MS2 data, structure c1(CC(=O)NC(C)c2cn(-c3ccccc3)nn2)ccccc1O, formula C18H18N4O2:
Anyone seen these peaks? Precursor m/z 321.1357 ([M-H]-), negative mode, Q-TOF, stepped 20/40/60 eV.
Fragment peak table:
peaks = [(321.136, 100, "C18H17N4O2-"), (150.056, 67, "C8H8NO2-"), (159.093, 53), (133.029, 39, "C8H5O2-"), (107.051, 36, "C7H7O-"), (116.050, 33, "C8H6N-"), (92.051, 29)]
